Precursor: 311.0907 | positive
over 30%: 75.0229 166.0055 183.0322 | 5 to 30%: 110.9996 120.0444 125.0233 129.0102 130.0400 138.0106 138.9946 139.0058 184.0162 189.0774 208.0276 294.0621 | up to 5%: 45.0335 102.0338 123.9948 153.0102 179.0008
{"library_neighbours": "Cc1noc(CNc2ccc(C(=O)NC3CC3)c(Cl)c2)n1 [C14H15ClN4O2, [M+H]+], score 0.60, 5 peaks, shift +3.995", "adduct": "[M+H]+", "formula": "C13H15ClN4O3", "groups": "amide, methoxy, aniline nitrogen, benzene ring, aryl chloride", "smiles": "COCCc1nc(CNc2ccc(Cl)cc2C(N)=O)no1", "instrument": "Orbitrap ID-X, MSn scans merged into one pseudo-MS2", "collision_energy": "stepped or merged NCE 15/20/40/60"}
